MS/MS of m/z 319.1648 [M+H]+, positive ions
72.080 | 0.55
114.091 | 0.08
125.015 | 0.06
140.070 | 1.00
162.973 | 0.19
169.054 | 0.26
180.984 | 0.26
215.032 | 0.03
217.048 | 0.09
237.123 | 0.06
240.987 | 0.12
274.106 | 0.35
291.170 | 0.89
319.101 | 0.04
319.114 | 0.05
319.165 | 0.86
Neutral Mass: 318.1580
Formula: C17H22N2O4
Groups: imide; tertiary amine; benzene ring; morpholine
Smiles: CCCOc1ccccc1N1C(=O)CC(N2CCOCC2)C1=O
Name: 3-(4-morpholinyl)-1-(2-propoxyphenyl)-2,5-pyrrolidinedione
Instrument: Orbitrap ID-X
Collision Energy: 20% (normalized)
